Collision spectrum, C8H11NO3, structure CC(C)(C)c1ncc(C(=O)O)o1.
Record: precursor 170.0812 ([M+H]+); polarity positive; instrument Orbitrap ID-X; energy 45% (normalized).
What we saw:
strong (>30%): 57.070 70.028 114.018
medium (5-30%): 41.038 42.034 68.013 140.034 170.081
weak (<5%): 96.008 155.057
